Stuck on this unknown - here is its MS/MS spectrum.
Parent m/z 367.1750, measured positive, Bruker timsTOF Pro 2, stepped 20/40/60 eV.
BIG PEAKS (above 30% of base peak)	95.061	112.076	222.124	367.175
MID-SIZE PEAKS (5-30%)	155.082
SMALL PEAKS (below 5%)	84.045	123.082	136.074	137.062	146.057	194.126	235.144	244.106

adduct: [M+Na]+
formula: C18H24N4O3
smiles: CC1OCCN(Cc2noc3c2CCCC3)C1c1nc(C2CC2)no1
